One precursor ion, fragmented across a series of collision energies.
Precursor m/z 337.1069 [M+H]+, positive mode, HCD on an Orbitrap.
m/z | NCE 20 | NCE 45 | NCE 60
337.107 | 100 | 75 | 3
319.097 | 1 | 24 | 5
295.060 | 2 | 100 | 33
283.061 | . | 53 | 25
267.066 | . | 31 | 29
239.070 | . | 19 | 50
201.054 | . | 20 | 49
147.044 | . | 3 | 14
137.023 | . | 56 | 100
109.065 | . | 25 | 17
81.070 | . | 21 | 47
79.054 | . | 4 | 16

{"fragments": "319.097 C20H15O4+, 295.060 C17H11O5+, 267.066 C16H11O4+, 147.044 C9H7O2+", "formula": "C20H16O5", "np_class": "Shikimates and Phenylpropanoids; Isoflavonoids; Isoflavones", "smiles": "CC1(C)C=Cc2c(ccc(-c3coc4cc(O)ccc4c3=O)c2O)O1", "name": "Glabrone", "main_family": "Fabaceae"}
